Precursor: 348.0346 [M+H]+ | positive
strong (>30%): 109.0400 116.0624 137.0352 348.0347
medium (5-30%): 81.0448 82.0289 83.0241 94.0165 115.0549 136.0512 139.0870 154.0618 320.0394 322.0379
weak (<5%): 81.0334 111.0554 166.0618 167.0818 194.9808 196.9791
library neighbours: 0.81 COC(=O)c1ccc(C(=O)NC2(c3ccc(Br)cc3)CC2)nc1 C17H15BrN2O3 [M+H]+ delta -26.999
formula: C15H14BrN3O2
fragments: 154.0618 C6H8N3O2+, 137.0352 C6H5N2O2+, 136.0512 C6H6N3O+, 116.0624 C9H8+, 115.0549 C9H7+, 109.0400 C5H5N2O+, 82.0289 C4H4NO+, 81.0448 C4H5N2+
smiles: COc1ccc(C(=O)NC2(c3cccc(Br)c3)CC2)nn1
instrument: Bruker timsTOF Pro 2
collision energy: stepped 20/40/60 eV
ccs: 176.8
